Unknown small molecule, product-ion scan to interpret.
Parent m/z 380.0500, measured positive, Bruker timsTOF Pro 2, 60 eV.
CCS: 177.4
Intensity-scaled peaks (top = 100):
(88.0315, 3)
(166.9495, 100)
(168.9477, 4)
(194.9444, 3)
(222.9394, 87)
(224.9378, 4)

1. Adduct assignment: [M+H]+
2. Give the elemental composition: C17H18BrNO4
3. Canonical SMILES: O=C(O)CCC1CCCN(C(=O)c2cc3cccc(Br)c3o2)C1
